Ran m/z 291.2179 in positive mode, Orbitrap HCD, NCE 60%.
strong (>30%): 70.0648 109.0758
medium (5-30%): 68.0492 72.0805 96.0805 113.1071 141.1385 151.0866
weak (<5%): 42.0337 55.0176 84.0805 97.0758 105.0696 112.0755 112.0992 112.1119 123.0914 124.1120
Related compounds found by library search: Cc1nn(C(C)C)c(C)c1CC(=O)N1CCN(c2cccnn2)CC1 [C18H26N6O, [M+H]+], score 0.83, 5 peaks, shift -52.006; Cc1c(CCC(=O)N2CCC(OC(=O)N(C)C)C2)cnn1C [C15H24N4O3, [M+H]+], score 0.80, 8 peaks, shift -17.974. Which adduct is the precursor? [M+H]+. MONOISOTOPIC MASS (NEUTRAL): 290.2107. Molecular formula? C16H26N4O. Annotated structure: C(=O)(CCc1c(C)n[nH]c1C)N1CCC(N2CCCC2)C1.
